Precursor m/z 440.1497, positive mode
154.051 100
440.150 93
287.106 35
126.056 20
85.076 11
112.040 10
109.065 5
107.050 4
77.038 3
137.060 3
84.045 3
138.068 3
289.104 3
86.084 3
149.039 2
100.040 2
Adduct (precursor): [M+H]+
Write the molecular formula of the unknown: C19H25N3O7S
Assigned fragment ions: 287.106 C12H19N2O4S+, 154.051 C7H8NO3+, 126.056 C6H8NO2+
Diagnostic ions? 77.038 = phenyl
Predicted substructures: amide, imide, methoxy, sulfonamide, benzene ring, piperazine
Which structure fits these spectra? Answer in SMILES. COc1ccc(OC)c(S(=O)(=O)N2CCN(C(=O)CCN3C(=O)CCC3=O)CC2)c1
Which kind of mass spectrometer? Bruker timsTOF Pro 2
CE: 20/40/60 eV combined
Collision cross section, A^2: 193.6
